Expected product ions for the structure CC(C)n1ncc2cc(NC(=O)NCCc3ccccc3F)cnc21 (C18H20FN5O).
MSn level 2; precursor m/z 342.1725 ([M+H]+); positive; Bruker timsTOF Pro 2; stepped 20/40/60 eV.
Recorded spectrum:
78.034   3%
105.045   18%
106.042   4%
123.061   4%
133.040   9%
134.037   3%
135.067   5%
140.088   3%
161.047   100%
203.094   32%
300.126   3%
342.173   42%
CCS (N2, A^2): 186.5
